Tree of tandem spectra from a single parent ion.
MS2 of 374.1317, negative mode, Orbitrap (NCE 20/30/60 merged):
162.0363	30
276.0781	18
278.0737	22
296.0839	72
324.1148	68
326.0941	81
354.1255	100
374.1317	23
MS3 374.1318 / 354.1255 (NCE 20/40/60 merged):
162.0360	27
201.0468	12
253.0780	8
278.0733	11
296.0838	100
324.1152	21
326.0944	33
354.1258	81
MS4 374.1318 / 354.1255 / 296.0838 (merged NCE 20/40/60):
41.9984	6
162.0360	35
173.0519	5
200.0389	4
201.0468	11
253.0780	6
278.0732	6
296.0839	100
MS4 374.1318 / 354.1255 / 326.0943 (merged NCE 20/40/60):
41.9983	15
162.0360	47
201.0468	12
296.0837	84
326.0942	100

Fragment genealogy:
C19H18F2N3O3-, minus FH gives C19H17FN3O3-, minus C3H6O gives C16H11FN3O2-
C19H18F2N3O3-, minus FH gives C19H17FN3O3-, minus C2H4 gives C17H13FN3O3-
1. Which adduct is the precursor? [M-H]-
2. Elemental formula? C19H19F2N3O3
3. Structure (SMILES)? O=C(NCc1nc2c(c(=O)[nH]1)COCC2)C1(c2c(F)cccc2F)CCC1
